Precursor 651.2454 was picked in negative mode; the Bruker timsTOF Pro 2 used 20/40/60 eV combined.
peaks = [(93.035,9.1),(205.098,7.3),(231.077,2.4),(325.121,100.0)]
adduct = [2M-H]-
formula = C18H18N2O4
fragments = 325.121 C18H17N2O4-; 205.098 C11H13N2O2-; 93.035 C6H5O-
smiles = O=C(NCCNC(=O)c1ccc2c(c1)COC2)c1ccc(O)cc1
